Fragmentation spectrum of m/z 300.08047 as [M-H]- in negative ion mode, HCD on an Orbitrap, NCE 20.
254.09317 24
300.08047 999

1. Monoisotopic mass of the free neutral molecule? 301.0885
2. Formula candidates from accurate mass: C12H19ClF3NS (-0.5 ppm), C14H17ClFNO3 (-1.2 ppm), C15H15N3O2S (-2.5 ppm), C15H12F5N (-4.1 ppm), C11H18ClF2NO4 (-5.0 ppm); 23 CHNOPSFCl formulas within 5 ppm
3. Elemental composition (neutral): C15H15N3O2S
4. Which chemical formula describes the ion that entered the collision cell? C15H14N3O2S-
5. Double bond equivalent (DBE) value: 10
6. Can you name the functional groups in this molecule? lactam; thioether; benzene ring; pyrimidine
7. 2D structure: CSc1nc(=O)c2c([nH]1)NC(=O)CC2c1ccc(C)cc1
